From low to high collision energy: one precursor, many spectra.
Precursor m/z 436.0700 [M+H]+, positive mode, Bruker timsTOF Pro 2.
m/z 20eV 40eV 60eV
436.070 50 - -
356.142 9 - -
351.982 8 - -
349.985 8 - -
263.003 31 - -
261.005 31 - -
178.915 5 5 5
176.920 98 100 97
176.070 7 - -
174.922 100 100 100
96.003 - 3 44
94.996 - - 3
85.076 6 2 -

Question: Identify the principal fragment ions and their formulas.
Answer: 261.005 C9H14BrN2S+; 174.922 C5H4BrS+; 96.003 C5H4S+
Question: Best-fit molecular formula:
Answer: C19H22BrN3O2S
Question: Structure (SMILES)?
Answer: O=C(Cc1ccccc1)NCC(=O)N1CCN(Cc2ccc(Br)s2)CC1
